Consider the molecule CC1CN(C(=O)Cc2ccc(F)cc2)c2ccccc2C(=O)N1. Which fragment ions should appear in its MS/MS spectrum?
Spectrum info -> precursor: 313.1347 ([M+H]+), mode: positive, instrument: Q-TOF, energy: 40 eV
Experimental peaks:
106.0655 | 4 C7H8N+
109.0453 | 66 C7H6F+
118.0656 | 100 C8H8N+
132.0813 | 31 C9H10N+
134.0970 | 42 C9H12N+
159.0923 | 33
160.0771 | 18
177.1028 | 96 C10H13N2O+
CCS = 164.4
